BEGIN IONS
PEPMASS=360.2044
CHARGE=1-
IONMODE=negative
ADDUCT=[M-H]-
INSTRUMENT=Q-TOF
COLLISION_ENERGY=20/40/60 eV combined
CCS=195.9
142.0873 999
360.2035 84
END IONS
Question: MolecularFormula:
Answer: C18H27N5O3
Question: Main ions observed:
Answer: 142.0873 C7H12NO2-
Question: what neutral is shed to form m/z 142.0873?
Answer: C11H14N4O
Question: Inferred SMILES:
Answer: Cc1cc(CNC(=O)N2CCCC(C)(C(=O)O)C2)nc(N2CCCC2)n1
